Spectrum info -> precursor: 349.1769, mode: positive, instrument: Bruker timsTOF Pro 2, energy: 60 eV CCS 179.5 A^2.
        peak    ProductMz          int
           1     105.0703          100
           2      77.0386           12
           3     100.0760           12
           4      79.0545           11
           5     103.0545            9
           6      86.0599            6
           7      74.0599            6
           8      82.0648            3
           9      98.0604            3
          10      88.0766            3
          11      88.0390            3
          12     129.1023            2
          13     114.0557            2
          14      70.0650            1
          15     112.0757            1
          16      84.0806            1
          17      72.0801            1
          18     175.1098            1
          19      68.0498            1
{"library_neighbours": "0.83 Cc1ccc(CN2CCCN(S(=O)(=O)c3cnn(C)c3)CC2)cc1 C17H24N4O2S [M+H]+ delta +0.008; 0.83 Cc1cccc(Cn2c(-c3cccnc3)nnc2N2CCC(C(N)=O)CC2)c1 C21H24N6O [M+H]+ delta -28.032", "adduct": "[M+H]+", "formula": "C18H24N2O5", "diagnostic_ions": "100.0760 = methylene-morpholinium, 77.0386 = phenyl", "groups": "carboxylic acid; amide; benzene ring; morpholine", "smiles": "CC(=O)N(CC(=O)O)CC1CN(C(=O)Cc2ccccc2C)CCO1"}
